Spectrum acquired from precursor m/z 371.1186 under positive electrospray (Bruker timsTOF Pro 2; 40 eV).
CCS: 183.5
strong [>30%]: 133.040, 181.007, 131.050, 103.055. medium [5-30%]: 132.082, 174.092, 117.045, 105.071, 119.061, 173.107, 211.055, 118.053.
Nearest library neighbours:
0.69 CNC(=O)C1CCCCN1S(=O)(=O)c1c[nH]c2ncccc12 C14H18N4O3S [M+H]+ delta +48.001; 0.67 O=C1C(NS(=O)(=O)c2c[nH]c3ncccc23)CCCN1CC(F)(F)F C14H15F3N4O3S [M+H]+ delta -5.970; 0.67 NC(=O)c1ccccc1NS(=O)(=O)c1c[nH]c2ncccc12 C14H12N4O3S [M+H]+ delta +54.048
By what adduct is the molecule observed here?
[M+H]+
Formula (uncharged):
C18H18N4O3S
Structural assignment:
O=C1CC(c2ccccc2)N(S(=O)(=O)c2c[nH]c3ncccc23)CCN1
Proposed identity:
7-phenyl-1-{1H-pyrrolo[2,3-b]pyridine-3-sulfonyl}-1,4-diazepan-5-one
